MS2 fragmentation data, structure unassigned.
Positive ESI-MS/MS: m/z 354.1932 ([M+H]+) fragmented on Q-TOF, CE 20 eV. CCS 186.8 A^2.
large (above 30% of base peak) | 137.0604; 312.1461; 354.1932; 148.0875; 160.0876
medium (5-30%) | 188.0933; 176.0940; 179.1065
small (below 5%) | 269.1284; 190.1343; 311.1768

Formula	C19H23N5O2
Name	N-{[3-methoxy-4-(propan-2-yloxy)phenyl]methyl}-3-(5-methyl-1H-1,2,3,4-tetrazol-1-yl)aniline
Smiles	COc1cc(CNc2cccc(-n3nnnc3C)c2)ccc1OC(C)C
